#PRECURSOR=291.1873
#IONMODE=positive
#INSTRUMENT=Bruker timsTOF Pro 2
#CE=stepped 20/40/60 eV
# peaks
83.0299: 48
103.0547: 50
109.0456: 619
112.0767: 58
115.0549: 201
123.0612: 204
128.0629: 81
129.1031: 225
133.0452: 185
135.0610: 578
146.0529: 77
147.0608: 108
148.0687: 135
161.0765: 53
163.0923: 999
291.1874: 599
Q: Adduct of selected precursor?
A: [M+H]+
Q: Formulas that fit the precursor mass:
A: C17H23FN2O (+2.0 ppm), C9H22N8O3 (-5.0 ppm), C20H22N2 (+5.9 ppm), C12H23F5N2 (+6.5 ppm), C14H27FN2OS (-9.6 ppm); 13 CHNOPSFCl formulas within 10 ppm
Q: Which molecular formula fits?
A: C17H23FN2O
Q: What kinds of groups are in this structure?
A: lactam; secondary amine; benzene ring; aryl fluoride
Q: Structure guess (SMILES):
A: CC1(c2ccc(F)cc2)CC(NCCC2CCC(=O)N2)C1
